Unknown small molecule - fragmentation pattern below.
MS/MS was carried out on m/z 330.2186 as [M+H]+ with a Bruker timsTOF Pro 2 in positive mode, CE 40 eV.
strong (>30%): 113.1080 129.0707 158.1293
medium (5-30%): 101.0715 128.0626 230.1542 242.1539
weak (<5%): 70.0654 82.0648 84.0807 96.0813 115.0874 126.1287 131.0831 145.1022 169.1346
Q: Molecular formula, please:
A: C19H27N3O2
Q: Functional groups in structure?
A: amide; tertiary amine; benzene ring
Q: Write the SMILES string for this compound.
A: NC(=O)CN1CCCN(C(=O)CC2CCc3ccccc3C2)CC1
